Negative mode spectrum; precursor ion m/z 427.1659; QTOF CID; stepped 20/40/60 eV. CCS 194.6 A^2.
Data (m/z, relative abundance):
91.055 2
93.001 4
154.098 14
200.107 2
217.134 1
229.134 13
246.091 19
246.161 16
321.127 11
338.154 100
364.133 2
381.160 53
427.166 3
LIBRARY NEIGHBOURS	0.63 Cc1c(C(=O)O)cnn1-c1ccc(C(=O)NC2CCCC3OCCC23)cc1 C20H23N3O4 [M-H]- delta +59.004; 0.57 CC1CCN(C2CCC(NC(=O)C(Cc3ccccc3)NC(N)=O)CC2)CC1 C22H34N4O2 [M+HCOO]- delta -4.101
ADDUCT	[M+HCOO]-
NEUTRAL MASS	382.1675
FORMULA	C17H26N4O4S
FRAGMENTS	381.160 C17H25N4O4S-; 338.154 C16H24N3O3S-; 246.091 C9H16N3O3S-
GROUPS	amide; sulfonamide; urea; benzene ring; piperidine
SMILES	CCS(=O)(=O)N1CCC(NC(=O)C(Cc2ccccc2)NC(N)=O)CC1
